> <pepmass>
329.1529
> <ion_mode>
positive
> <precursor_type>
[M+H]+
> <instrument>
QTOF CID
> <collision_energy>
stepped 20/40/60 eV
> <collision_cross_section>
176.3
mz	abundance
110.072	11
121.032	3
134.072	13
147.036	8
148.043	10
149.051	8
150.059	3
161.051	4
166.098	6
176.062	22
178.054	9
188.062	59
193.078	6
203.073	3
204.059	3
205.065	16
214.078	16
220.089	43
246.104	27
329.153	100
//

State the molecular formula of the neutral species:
C16H17FN6O
Elucidated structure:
COC1CC(c2nncn2C)N(c2ncnc3ccc(F)cc23)C1
